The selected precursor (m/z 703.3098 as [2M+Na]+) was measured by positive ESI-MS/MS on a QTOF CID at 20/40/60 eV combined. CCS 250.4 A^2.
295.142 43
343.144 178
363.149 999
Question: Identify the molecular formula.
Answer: C17H22F2N2O3
